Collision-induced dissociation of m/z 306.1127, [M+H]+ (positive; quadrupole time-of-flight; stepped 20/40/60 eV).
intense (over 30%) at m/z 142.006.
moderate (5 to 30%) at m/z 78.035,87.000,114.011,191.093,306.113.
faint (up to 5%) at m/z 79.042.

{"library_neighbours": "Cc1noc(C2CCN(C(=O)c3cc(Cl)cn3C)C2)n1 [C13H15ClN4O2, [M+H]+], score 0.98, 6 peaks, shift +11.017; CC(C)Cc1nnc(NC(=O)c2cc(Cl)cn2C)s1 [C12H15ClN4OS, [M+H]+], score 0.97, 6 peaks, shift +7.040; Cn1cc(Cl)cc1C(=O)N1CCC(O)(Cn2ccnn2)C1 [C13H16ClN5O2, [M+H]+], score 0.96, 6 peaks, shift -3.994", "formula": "C14H16ClN5O", "fragments": "191.093 C9H11N4O+; 142.006 C6H5ClNO+; 114.011 C5H5ClN+; 78.035 C5H4N+", "smiles": "Cn1cc(Cl)cc1C(=O)N1CCN(c2cccnn2)CC1"}
